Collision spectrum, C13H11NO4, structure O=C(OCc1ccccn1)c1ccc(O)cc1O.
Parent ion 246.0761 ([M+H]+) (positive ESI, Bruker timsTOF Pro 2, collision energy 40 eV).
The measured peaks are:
strong (>30%): 92.050 [C6H6N+] 110.060 [C6H8NO+] 137.023 [C7H5O3+]
medium (5-30%): 81.034 [C5H5O+] 109.029 [C6H5O2+]
weak (<5%): 65.039 [C5H5+]
CCS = 154.9
